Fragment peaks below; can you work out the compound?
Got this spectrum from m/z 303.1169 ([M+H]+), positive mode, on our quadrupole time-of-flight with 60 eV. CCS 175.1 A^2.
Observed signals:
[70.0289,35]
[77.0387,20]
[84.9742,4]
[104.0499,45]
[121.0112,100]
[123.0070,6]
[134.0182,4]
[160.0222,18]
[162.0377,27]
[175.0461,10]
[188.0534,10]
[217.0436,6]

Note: [M+H]+ assumed; M = 303.1169 - 1.0073 = 302.1096 Da.
For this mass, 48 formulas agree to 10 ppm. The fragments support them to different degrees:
C13H19FN2O3S -1.4 ppm, 86%
C16H18N2O2S +2.4 ppm, 98%
C11H19ClN6S +5.2 ppm, 76%
C9H15FN8OS +7.5 ppm, 98%
Equal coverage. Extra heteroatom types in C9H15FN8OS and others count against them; C16H18N2O2S stands (+2.4 ppm, RDBE 9).
Main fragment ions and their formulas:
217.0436 C11H9N2OS+, loss of C5H10O
162.0377 C9H8NS+, loss of C7H11NO2
160.0222 C9H6NS+, loss of C7H13NO2
77.0387 C6H5+, loss of C10H14N2O2S; phenyl
70.0289 C3H4NO+, loss of C13H15NOS
Answer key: 2-ethyl-4-(2-phenyl-1,3-thiazole-5-carbonyl)morpholine (C16H18N2O2S); SMILES O=C(c1cnc(-c2ccccc2)s1)N1CCOC(CC)C1
